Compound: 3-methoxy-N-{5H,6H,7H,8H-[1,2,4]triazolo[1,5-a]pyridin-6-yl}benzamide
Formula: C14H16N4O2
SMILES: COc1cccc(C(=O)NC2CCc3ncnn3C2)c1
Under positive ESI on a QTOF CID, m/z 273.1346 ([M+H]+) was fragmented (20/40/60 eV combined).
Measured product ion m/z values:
{"m_z": [273.1356, 135.0451, 122.0723, 107.0502, 77.0396, 140.0827, 92.0266, 96.0567, 78.0347],
 "i": [100, 39, 21, 18, 13, 13, 10, 3, 2]}
Collision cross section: 166.7
